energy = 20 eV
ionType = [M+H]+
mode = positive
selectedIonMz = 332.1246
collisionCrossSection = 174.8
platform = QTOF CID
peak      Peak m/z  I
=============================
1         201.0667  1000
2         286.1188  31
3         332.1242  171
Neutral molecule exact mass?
331.1168
Which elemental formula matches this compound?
C16H17N3O5
Elemental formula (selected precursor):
C16H18N3O5+
Determine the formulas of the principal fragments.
286.1188 C15H16N3O3+, 201.0667 C11H9N2O2+
RDBE:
10
Which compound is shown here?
4-[3-(4-methoxyphenyl)-1H-pyrazole-4-carbonyl]morpholine-2-carboxylic acid
Structural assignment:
COc1ccc(-c2n[nH]cc2C(=O)N2CCOC(C(=O)O)C2)cc1
